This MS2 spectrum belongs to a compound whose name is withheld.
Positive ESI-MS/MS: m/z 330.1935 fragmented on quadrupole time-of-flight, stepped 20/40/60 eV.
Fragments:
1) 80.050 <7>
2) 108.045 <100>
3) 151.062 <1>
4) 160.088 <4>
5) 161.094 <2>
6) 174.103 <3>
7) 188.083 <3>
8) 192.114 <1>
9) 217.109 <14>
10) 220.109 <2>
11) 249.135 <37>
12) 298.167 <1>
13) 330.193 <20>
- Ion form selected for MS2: [M+H]+
- Proposed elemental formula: C17H23N5O2
- Structure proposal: COCc1n[nH]c(C2CN(C(=O)c3cccn3C)CC2C2CC2)n1
